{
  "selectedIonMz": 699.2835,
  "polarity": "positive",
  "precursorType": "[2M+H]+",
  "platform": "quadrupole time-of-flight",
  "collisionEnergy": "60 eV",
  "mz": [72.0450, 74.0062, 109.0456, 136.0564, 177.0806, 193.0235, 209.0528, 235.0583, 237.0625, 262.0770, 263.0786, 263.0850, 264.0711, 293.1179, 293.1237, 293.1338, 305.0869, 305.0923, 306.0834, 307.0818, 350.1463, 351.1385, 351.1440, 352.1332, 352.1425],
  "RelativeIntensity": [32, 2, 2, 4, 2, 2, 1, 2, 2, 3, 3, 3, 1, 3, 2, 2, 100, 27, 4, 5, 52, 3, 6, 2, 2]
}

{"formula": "C16H20FN5OS", "smiles": "CN(C)C(=O)N1CCN(c2nnc(Cc3ccccc3F)s2)CC1", "name": "4-{5-[(2-fluorophenyl)methyl]-1,3,4-thiadiazol-2-yl}-N,N-dimethylpiperazine-1-carboxamide"}
